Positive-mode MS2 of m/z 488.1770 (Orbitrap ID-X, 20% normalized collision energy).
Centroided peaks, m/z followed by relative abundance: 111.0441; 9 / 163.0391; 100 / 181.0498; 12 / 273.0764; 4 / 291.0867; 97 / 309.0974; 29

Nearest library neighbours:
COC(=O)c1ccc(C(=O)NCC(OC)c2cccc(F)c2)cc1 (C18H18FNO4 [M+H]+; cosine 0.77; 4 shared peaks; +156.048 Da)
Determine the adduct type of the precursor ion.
[M+NH4]+
Which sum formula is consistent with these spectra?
C21H26O12
Indicative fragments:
163.0391 = caffeoyl acylium
State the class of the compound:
Cinnamic acids and derivatives / Hydroxycinnamic acids and derivatives
Structure, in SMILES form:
C(=CC(=O)OC1C(O)C=CC(OC2OC(CO)C(O)C(O)C2O)C1O)c1ccc(O)c(O)c1
